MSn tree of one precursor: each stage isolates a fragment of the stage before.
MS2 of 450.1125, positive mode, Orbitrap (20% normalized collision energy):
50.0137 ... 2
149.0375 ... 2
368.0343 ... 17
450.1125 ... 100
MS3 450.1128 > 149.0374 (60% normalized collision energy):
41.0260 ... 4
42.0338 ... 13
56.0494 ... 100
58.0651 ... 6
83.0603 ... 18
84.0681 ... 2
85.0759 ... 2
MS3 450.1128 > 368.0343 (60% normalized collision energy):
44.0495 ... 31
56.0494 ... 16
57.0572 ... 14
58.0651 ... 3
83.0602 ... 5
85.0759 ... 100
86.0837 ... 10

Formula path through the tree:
C18H23F3N3O3S2+ -(C14H14F3NOS)-> C4H9N2O2S+
C18H23F3N3O3S2+ -(C6H10)-> C12H13F3N3O3S2+
1. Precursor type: [M+H]+
2. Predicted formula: C18H22F3N3O3S2
3. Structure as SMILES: O=S(=O)(c1cc(-c2cc(C(F)(F)F)on2)cs1)N1CCN(C2CCCCC2)CC1
4. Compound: 1-CYCLOHEXYL-4-({4-[5-(TRIFLUOROMETHYL)-1,2-OXAZOL-3-YL]THIOPHEN-2-YL}SULFONYL)PIPERAZINE
